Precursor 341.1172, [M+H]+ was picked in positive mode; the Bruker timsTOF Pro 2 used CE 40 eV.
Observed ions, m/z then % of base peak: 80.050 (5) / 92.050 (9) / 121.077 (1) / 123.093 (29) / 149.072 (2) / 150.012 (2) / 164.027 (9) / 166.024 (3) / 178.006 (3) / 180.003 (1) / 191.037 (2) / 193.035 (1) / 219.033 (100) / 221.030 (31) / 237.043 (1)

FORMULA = C18H17ClN4O
PRECURSOR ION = C18H18ClN4O+
FRAGMENTS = 219.033 C11H8ClN2O+, 123.093 C7H11N2+, 92.050 C6H6N+, 80.050 C5H6N+
SMILES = Cc1[nH]c(-c2cccc(Cl)c2)nc1C(=O)N(C)Cc1ccccn1
